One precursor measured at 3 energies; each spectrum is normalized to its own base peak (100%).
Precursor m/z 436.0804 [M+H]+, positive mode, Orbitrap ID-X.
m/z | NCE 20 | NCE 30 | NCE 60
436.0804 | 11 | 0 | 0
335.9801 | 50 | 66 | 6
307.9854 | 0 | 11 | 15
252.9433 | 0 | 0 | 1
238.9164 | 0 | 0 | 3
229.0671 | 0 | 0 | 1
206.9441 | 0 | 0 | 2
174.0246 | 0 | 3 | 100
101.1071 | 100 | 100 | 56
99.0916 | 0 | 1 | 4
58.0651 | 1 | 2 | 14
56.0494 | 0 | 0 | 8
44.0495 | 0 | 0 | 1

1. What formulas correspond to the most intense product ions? 335.9801 C13H11BrN3OS+; 307.9854 C12H11BrN3S+; 101.1071 C5H13N2+; 58.0651 C3H8N+
2. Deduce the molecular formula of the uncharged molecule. C18H22BrN5OS
3. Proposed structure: c1(O)c(C(c2cccc(Br)c2)N2CCN(C)CC2)sc2nc(CC)nn12
